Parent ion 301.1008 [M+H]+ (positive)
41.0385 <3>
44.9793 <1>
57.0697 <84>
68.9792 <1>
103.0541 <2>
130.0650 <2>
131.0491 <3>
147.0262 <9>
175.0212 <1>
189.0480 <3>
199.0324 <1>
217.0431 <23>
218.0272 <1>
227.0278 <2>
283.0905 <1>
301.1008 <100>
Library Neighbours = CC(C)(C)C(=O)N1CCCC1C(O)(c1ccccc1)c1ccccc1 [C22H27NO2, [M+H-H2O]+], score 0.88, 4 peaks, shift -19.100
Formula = C16H16N2O2S
Fragments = 217.0431 C11H9N2OS+; 57.0697 C4H9+
Smiles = CC(C)(C)C(=O)Nc1nc(-c2cc3ccccc3o2)cs1
Instrument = Orbitrap ID-X, MSn scans merged into one pseudo-MS2
Collision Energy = stepped or merged NCE 20/30/40/60
